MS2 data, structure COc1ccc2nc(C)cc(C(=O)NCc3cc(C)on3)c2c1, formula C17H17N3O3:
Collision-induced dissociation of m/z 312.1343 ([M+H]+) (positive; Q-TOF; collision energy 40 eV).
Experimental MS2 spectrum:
strong (>30%): 173.0840 [C11H11NO+]
medium (5-30%): 158.0604 [C10H8NO+] 172.0761 [C11H10NO+] 229.0980 [C13H13N2O2+] 256.1090 [C14H14N3O2+]
weak (<5%): 199.0870 [C12H11N2O+] 200.0714 [C12H10NO2+] 212.0949 [C13H12N2O+]
